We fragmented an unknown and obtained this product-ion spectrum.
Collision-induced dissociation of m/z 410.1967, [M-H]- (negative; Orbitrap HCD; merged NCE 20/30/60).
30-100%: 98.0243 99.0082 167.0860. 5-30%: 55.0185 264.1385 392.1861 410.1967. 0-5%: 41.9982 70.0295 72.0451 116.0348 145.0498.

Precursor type [M-H]-; M(neutral) = 410.1967 + 1.0073 = 411.2040 Da.
Against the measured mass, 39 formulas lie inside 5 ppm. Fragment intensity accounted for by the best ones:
C24H29NO5 -1.5 ppm, 100%
C17H26FN7O4 +2.3 ppm, 97%
C17H29N7O3S -3.1 ppm, 99%
Best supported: C24H29NO5, mass error -1.5 ppm, RDBE 11.
What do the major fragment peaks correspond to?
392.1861 C24H26NO4-, loss of water (H2O)
264.1385 C18H18NO-, loss of C6H10O4
167.0860 C13H11-, loss of C11H17NO5
99.0082 C4H3O3-, loss of C20H25NO2
98.0243 C4H4NO2-, loss of C20H24O3
72.0451 C3H6NO-, loss of C21H22O4
55.0185 C3H3O-, loss of C21H25NO4
41.9982 CNO-, loss of C23H28O4; cyanate
Assigned: Sacubitril / C24H29NO5 / CCOC(=O)C(C)CC(Cc1ccc(-c2ccccc2)cc1)NC(=O)CCC(=O)O
